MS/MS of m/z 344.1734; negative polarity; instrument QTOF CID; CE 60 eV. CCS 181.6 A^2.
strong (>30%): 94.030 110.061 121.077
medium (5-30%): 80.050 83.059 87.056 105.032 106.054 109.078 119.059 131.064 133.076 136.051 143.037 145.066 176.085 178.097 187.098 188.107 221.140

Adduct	[M-H]-
Neutral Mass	345.1801
Precursor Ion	C17H22N5O3-
Fragments	221.140 C11H17N4O-, 187.098 C10H11N4-, 121.077 C7H9N2-, 110.061 C6H8NO-, 106.054 C6H6N2-, 94.030 C5H4NO-, 87.056 C3H7N2O-, 80.050 C5H6N-
Formula	C17H23N5O3
Rdbe	9
Groups	amide; tertiary amine; piperidine; furan; pyrazole
Smiles	CN(Cc1ccco1)C(=O)CN1CCCC(c2cc(C(N)=O)[nH]n2)C1
